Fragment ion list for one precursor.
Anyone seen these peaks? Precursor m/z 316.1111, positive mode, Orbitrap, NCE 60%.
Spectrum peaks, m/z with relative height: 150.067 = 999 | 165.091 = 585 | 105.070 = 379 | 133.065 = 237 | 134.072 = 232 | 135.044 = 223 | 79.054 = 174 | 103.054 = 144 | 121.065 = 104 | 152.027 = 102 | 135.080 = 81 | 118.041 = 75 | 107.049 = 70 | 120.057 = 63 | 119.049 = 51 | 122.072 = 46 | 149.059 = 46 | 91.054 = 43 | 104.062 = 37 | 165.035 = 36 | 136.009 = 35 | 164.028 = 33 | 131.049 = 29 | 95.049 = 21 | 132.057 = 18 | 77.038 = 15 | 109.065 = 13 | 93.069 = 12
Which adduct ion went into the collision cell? [M+H]+
Enter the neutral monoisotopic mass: 315.1041
Precursor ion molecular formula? C16H18N3O2S+
Anything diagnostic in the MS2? 121.065 = methoxybenzyl
Neutral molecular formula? C16H17N3O2S
Unsaturation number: 10
Exam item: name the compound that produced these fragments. N-[2-(3,4-dimethoxyphenyl)ethyl]thieno[2,3-d]pyrimidin-4-amine
Propose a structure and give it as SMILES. COc1ccc(CCNc2ncnc3sccc23)cc1OC
